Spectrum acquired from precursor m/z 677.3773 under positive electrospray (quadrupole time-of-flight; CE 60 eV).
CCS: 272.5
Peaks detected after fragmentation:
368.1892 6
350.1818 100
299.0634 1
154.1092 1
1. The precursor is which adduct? [2M+Na]+
2. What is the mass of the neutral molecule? 327.1947
3. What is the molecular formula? C19H25N3O2
4. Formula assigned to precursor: C38H50N6NaO4+
